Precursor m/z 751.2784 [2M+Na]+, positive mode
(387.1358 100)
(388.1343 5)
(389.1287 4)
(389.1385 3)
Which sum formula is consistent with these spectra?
C18H24N2O4S
Formula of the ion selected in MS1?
C36H48N4NaO8S2+
Instrument:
Bruker timsTOF Pro 2
CE:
40 eV
CCS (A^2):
265.4
